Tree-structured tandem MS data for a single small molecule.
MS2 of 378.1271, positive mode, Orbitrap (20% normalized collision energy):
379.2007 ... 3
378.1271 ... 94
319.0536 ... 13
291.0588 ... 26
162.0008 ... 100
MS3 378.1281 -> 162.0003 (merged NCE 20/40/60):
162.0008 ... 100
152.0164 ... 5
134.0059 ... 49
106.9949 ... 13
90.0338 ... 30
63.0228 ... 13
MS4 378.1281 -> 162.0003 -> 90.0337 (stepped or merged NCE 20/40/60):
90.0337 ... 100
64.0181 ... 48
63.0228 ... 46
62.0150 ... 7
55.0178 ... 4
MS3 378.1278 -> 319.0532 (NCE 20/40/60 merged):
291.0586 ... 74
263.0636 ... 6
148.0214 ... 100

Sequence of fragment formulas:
C21H20N3O2S+ -(C13H16N2O)-> C8H4NOS+
C21H20N3O2S+ -(C3H9N)-> C18H11N2O2S+
1. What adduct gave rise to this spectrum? [M+H]+
2. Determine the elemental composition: C21H19N3O2S
3. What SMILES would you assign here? CC(C)NC(=O)Cn1cc(C(=O)c2cc3cccnc3s2)c2ccccc21
